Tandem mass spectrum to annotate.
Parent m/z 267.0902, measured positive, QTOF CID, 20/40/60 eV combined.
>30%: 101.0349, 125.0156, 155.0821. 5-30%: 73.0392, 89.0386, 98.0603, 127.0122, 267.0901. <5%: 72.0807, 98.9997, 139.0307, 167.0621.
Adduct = [M+H]+
Formula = C13H15ClN2O2
Smiles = N1(CC(C)(C)c2cccc(Cl)c2)C(=O)CNC1=O
